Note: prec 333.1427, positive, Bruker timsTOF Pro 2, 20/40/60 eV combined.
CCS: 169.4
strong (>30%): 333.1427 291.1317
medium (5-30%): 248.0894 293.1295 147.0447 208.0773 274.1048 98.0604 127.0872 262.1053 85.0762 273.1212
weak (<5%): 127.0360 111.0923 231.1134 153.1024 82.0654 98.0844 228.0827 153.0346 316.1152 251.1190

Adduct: [M+H]+
Neutral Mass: 332.1348
Formula: C15H19F3N2O3
Fragments: 293.1295 C15H18FN2O3+; 291.1317 C13H18F3N2O2+; 248.0894 C11H13F3NO2+
Smiles: c1cccc(OCC(O)CN2CCNC(=O)CC2)c1C(F)(F)F
Name: 1-{2-hydroxy-3-[2-(trifluoromethyl)phenoxy]propyl}-1,4-diazepan-5-one
